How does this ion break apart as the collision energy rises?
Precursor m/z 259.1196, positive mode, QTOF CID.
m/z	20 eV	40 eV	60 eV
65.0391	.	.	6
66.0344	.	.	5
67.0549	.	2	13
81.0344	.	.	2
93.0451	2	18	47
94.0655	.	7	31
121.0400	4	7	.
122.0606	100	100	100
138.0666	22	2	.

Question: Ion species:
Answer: [M+H]+
Question: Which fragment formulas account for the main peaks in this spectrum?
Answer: 138.0666 C6H8N3O+; 122.0606 C7H8NO+; 94.0655 C6H8N+; 93.0451 C5H5N2+
Question: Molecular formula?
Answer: C13H14N4O2
Question: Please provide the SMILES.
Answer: c1ccc(NC(=O)c2cc(C)[nH]c2C)nc1C(N)=O
